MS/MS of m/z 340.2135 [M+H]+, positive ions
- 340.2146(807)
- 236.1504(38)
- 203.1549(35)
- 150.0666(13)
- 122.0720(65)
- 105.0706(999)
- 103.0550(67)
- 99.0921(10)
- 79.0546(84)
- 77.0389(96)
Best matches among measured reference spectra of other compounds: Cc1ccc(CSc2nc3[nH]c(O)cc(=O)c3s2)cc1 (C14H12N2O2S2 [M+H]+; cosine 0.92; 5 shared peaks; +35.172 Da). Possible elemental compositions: C11H27ClFN9 (+0.1 ppm), C19H25N5O (+0.9 ppm), C16H26FN5O2 (-2.4 ppm), C17H30N3O2P (-4.0 ppm), C14H25F4N5 (+4.8 ppm); 23 CHNOPSFCl formulas within 10 ppm. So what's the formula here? C19H25N5O. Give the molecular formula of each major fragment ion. 236.1504 C11H18N5O+; 203.1549 C13H19N2+; 122.0720 C6H8N3+; 105.0706 C8H9+; 103.0550 C8H7+; 79.0546 C6H7+; 77.0389 C6H5+. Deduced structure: Cc1ccccc1CN1CCN(C(=O)C2CCc3nncn3C2)CC1. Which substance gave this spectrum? 1-[(2-methylphenyl)methyl]-4-{5H,6H,7H,8H-[1,2,4]triazolo[4,3-a]pyridine-6-carbonyl}piperazine. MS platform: Bruker timsTOF Pro 2. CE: 20/40/60 eV combined. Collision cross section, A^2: 191.5.
